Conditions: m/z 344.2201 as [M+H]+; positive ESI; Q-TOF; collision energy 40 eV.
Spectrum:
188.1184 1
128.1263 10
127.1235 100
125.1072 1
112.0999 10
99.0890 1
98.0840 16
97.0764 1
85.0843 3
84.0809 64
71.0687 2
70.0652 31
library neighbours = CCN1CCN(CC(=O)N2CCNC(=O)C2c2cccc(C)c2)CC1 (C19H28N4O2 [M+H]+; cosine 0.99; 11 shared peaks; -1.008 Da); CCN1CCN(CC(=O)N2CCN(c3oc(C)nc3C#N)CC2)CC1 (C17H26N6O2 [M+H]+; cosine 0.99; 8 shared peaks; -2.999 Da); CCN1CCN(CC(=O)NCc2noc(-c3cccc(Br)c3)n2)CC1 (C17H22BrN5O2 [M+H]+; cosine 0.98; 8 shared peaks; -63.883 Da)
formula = C17H25N7O
fragments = 127.1235 C7H15N2+; 84.0809 C5H10N+; 70.0652 C4H8N+
smiles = Cc1ccc(NC(=O)C(C)N2CCN(C)CC2)cc1-n1nnnc1C
